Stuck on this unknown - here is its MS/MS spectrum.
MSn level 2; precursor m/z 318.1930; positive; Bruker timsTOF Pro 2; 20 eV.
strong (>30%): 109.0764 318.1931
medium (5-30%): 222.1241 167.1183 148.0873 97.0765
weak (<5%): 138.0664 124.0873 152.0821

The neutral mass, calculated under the [M+H]+ assumption, is 318.1930 - 1.0073 = 317.1857 Da.
formula_candidates=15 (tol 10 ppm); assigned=C16H23N5O2; error=+1.7 ppm; rdbe=8
Which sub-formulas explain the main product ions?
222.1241 C11H16N3O2+, loss of C5H8N2
167.1183 C9H15N2O+, loss of C7H9N3O
148.0873 C8H10N3+, loss of C8H14N2O2
109.0764 C6H9N2+, loss of C10H15N3O2
97.0765 C5H9N2+, loss of C11H15N3O2
Fragment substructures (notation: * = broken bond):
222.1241 *CNC(=O)C1CCCOC1c1ccnn1C
167.1183 *C1CCCOC1c1ccnn1C
109.0764 *Cc1cnn(C)c1C
97.0765 *c1cnn(C)c1C
Name: (2R,3R)-N-[(1,5-dimethyl-1H-pyrazol-4-yl)methyl]-2-(1-methyl-1H-pyrazol-5-yl)oxane-3-carboxamide; Formula: C16H23N5O2; SMILES: n1(C)ncc(CNC(=O)C2CCCOC2c2ccnn2C)c1C
